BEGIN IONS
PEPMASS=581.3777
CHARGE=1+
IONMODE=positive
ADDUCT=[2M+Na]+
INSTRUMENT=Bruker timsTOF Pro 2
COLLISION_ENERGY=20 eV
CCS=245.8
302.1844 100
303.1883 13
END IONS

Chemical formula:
C15H25N3O2
